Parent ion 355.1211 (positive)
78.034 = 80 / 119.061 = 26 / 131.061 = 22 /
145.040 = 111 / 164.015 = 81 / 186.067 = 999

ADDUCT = [M+H]+
FORMULA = C18H15FN4O3
FRAGMENTS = 164.015 C8H3FNO2+; 78.034 C5H4N+
GROUPS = ester; amide; methoxy; benzene ring; pyridine; pyrazole; aryl fluoride
SMILES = c1ccc(-n2ncc(C(=O)Nc3ccc(F)cc3C(=O)OC)c2C)nc1
INSTRUMENT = Bruker timsTOF Pro 2
COLLISION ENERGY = 40 eV
CCS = 184.8
